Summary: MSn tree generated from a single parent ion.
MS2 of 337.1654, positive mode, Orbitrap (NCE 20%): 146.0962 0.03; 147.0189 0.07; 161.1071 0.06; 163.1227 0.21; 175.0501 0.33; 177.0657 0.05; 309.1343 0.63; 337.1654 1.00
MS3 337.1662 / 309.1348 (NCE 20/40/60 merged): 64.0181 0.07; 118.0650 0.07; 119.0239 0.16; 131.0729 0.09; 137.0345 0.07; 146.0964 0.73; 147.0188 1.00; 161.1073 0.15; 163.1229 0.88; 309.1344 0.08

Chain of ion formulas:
C19H21N4O2+, minus C2H4 gives C17H17N4O2+
ADDUCT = [M+H]+
FORMULA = C19H20N4O2
SMILES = CCc1noc2ncc(C(=O)N3CCC(c4ccccn4)CC3)cc12
